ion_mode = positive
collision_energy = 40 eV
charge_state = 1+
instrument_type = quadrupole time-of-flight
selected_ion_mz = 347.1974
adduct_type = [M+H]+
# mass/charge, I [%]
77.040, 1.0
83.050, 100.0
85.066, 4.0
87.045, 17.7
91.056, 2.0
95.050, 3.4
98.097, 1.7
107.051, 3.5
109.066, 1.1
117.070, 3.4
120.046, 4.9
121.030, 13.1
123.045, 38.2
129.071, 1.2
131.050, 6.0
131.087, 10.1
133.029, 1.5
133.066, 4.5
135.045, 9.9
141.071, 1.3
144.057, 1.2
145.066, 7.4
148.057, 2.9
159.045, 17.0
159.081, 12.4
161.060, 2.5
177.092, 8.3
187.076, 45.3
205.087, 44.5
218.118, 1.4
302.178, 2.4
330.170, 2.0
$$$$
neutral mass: 346.1893
precursor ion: C19H27N2O4+
fragments: 205.087 C12H13O3+, 187.076 C12H11O2+, 83.050 C5H7O+
formula: C19H26N2O4
rdbe: 8
groups: amide; benzene ring
smiles: NC(=O)C1(CNC(=O)c2ccccc2OCC2CCCO2)CCCC1
name: N-[(1-carbamoylcyclopentyl)methyl]-2-[(oxolan-2-yl)methoxy]benzamide
